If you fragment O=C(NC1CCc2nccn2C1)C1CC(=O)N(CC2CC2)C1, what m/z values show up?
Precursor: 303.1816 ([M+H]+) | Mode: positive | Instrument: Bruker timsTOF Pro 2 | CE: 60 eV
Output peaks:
intense [above 30% of base peak]:
121.076,119.061,106.053
moderate [5-30%]:
139.086,95.061,82.053,81.045
Ion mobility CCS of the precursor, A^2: 166.8
